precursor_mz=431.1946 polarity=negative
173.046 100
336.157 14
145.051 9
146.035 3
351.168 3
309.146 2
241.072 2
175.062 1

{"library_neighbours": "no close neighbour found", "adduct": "[M-H]-", "formula": "C22H24N8O2", "smiles": "O=C(CCc1nnc2ccc(NCc3ccco3)nn12)N1CCN(c2ccccn2)CC1", "instrument": "Orbitrap ID-X", "collision_energy": "NCE 45%"}
